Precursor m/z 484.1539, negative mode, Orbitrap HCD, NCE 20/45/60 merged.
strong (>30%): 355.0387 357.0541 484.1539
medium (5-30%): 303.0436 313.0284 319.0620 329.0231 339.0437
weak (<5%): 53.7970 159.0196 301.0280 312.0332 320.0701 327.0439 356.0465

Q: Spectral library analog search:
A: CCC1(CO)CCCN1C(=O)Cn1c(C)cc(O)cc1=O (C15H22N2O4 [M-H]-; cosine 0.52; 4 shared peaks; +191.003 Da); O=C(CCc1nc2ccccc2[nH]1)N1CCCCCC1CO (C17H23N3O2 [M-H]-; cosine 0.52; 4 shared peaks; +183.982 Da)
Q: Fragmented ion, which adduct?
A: [M-H]-
Q: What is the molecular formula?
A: C24H25ClFN5O3
Q: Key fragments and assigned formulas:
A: 303.0436 C17H8ClN4-, 301.0280 C17H6ClN4-
Q: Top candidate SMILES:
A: Fc1ccc(Nc2ncnc3cc(OCCCN4CCOCC4)c(NC(=O)C=C)cc23)cc1Cl
Q: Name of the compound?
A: Canertinib
